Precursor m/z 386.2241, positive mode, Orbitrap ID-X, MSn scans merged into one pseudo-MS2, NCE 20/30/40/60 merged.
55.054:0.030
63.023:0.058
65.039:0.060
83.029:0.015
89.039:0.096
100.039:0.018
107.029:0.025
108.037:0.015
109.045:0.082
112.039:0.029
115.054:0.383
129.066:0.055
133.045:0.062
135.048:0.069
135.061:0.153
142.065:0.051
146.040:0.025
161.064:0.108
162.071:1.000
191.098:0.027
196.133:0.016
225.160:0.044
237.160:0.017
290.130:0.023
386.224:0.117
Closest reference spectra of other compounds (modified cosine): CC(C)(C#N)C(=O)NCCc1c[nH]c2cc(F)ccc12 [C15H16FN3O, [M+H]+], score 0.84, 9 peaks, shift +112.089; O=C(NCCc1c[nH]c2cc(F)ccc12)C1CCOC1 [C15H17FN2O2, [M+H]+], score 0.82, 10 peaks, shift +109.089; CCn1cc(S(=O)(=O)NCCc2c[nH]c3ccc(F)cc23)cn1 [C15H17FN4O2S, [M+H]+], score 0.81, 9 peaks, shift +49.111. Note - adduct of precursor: [M+H]+. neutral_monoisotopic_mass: 385.2166. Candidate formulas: C13H30F2N7O2P (+0.4 ppm), C16H36ClN3O3S (+0.6 ppm), C22H28FN3O2 (+0.7 ppm), C16H34Cl2FN5 (-1.8 ppm), C21H33ClFNO2 (-4.1 ppm); 25 CHNOPSFCl formulas within 5 ppm. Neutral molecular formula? C22H28FN3O2. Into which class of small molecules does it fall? Indoles and derivatives / Indoles. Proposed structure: O=C(NC1CCCCCC1)C1CC(=O)N(CCc2c[nH]c3ccc(F)cc23)C1.
